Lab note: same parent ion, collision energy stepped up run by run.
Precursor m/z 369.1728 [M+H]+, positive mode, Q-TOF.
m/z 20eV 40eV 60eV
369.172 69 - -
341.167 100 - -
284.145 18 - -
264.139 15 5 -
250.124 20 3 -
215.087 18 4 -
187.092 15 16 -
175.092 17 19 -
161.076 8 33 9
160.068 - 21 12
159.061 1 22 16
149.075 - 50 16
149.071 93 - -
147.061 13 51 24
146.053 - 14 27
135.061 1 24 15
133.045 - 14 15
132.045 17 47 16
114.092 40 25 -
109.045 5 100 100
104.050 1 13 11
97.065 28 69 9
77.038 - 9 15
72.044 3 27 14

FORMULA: C20H21FN4O2
SMILES: O=C(Cn1nnc2ccccc21)NCC1(c2cccc(F)c2)CCOCC1
NAME: 2-(1H-1,2,3-benzotriazol-1-yl)-N-{[4-(3-fluorophenyl)oxan-4-yl]methyl}acetamide
